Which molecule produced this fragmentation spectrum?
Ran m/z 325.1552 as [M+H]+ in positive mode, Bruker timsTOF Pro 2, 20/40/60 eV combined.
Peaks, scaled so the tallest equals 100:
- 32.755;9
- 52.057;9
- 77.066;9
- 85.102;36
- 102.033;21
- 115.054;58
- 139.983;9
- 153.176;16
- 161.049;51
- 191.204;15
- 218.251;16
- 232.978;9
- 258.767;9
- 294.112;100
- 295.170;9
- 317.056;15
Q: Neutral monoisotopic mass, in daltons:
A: 324.1474
Q: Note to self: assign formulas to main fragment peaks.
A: 161.049 C9H7NO2+; 115.054 C9H7+; 102.033 C7H4N+
Q: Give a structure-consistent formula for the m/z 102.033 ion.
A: C7H4N+
Q: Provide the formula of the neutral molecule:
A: C19H20N2O3
Q: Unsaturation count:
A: 11
Q: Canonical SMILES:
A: CNC(=O)c1cc(OC)ccc1NC(=O)C1CC1c1ccccc1
